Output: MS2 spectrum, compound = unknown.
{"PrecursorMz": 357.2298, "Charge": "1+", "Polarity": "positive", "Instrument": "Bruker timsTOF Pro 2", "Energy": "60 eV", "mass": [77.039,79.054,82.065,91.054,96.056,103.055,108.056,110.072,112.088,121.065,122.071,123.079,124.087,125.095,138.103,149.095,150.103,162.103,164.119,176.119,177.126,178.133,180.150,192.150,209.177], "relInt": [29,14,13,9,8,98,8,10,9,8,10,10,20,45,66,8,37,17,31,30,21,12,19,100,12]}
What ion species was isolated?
[M+H]+
Which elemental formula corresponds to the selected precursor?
C20H29N4O2+
Single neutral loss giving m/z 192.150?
C9H11NO2
Which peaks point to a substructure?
77.039 = phenyl
Top-ranked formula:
C20H28N4O2
2D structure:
CC(C)c1nc(CC2CCN(C(=O)C(O)Cc3ccccc3)CC2)n[nH]1
